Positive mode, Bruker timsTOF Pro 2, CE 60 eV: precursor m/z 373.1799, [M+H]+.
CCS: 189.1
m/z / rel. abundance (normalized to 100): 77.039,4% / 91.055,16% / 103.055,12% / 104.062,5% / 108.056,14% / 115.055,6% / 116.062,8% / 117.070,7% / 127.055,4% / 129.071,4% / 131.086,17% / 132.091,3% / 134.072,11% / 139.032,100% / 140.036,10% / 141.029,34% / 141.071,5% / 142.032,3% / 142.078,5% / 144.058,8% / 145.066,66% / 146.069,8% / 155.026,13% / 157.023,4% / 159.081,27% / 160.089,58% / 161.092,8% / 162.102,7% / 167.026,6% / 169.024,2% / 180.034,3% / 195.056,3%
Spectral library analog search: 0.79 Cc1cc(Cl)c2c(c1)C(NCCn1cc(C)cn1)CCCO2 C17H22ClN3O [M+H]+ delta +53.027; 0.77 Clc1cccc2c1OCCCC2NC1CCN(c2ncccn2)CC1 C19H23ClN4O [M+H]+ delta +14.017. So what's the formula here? C20H25ClN4O. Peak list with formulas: 159.081 C11H11O+; 155.026 C8H8ClO+; 145.066 C10H9O+; 139.032 C8H8Cl+; 131.086 C10H11+; 108.056 C5H6N3+; 103.055 C8H7+; 91.055 C7H7+. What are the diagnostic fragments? 91.055 = benzyl/tropylium. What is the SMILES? Cc1cc(Cl)cc2c1OCCCC2NC1CCN(c2ncccn2)CC1. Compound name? N-(7-chloro-9-methyl-2,3,4,5-tetrahydro-1-benzoxepin-5-yl)-1-(pyrimidin-2-yl)piperidin-4-amine.
